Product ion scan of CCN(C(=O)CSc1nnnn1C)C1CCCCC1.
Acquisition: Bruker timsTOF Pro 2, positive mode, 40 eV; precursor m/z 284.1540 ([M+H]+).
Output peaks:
strong (>30%): 72.044 [C3H6NO+] 83.086 [C6H11+] 90.037 [C3H8NS+] 118.033 [C4H8NOS+] 126.128 [C8H16N+]
medium (5-30%): 76.021 81.070 [C6H9+] 84.081 [C5H10N+] 86.060 [C4H8NO+] 88.022 [C3H6NS+] 116.053 [C5H10NS+] 158.100 [C8H16NS+]
